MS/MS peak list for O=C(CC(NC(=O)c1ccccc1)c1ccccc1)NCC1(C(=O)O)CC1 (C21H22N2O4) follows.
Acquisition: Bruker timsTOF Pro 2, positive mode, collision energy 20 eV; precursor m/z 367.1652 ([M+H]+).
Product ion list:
strong (>30%): 142.0504 210.0921 252.1027
medium (5-30%): 124.0397 131.0497 228.1024 246.1133 367.1648
CCS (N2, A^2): 194.9
